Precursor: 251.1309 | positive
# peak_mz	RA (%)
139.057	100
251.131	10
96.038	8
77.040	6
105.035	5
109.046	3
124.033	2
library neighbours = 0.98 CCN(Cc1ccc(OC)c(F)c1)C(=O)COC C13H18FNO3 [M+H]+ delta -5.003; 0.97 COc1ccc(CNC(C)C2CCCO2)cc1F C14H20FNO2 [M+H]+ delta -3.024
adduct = [M+H]+
formula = C12H15FN4O
fragments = 139.057 C8H8FO+, 105.035 C7H5O+, 96.038 C6H5F+
groups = methoxy; benzene ring; aryl fluoride
smiles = COc1ccc(CNc2nc(C)nn2C)cc1F
instrument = Bruker timsTOF Pro 2
collision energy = 20/40/60 eV combined
ccs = 155.0
